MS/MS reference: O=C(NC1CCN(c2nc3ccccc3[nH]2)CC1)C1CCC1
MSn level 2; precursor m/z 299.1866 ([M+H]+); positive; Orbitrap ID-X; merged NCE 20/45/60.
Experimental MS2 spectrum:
tall (> 30 %): m/z 146.0713 200.1183 299.1872
medium (5–30 %): m/z 55.0543 172.0871 217.1451 271.1557
short (≤ 5 %): m/z 56.0495 119.0605 166.1228
